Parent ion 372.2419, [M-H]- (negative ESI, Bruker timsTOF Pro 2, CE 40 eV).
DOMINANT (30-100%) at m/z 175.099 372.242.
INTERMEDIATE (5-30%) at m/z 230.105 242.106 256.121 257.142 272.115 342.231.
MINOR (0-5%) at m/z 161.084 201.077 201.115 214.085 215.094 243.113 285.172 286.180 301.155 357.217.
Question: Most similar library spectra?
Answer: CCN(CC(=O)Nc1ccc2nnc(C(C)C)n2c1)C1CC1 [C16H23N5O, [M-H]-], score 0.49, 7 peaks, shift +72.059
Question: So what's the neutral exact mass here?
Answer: 373.2478
Question: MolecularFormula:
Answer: C20H31N5O2
Question: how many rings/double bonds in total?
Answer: 8
Question: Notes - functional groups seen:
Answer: amide, tertiary amine, pyridine, morpholine
Question: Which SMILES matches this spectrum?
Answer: CCC(CC)C(C(=O)Nc1ccc2nnc(C(C)C)n2c1)N1CCOCC1
Question: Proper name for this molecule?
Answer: 3-ethyl-2-(morpholin-4-yl)-N-[3-(propan-2-yl)-[1,2,4]triazolo[4,3-a]pyridin-6-yl]pentanamide
